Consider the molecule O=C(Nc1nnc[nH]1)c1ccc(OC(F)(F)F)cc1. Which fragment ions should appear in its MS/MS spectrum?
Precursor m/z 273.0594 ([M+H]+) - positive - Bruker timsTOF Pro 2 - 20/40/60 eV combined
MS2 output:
68.9949 | 4; 74.0153 | 6; 75.0232 | 19; 92.0263 | 3; 95.0298 | 65; 111.0309 | 11; 123.0360 | 3; 161.0215 | 18; 187.0246 | 12; 189.0169 | 100; 255.0492 | 63; 273.0598 | 77
Collision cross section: 159.7
